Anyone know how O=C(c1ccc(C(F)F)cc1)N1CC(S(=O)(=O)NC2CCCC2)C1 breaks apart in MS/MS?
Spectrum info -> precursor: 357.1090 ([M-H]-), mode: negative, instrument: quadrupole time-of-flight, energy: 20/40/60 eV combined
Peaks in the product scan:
TALL (over 30%): 293.147 / 357.109
MEDIUM (5 to 30%): 107.030 / 127.037 / 148.044
SHORT (up to 5%): 170.042 / 188.052 / 209.066
CCS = 187.1
